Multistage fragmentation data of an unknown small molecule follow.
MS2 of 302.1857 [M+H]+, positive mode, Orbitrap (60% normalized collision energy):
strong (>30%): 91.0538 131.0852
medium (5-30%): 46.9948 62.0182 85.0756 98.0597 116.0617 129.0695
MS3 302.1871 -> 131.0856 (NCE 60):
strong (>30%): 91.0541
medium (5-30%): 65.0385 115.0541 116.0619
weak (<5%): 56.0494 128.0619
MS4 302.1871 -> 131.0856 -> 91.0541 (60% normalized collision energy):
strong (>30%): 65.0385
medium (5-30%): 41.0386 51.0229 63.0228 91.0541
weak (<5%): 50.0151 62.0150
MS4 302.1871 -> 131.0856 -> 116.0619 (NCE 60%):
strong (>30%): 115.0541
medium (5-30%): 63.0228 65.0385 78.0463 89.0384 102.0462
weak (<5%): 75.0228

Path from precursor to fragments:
C17H24N3O2+ -(C7H13N3O2)-> C10H11+ -(C3H4)-> C7H7+
C17H24N3O2+ -(C7H13N3O2)-> C10H11+ -(CH3)-> C9H8+
{"formula": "C17H23N3O2", "smiles": "O=C1CCN(CC(=O)NC2CCCc3ccccc32)CCN1"}
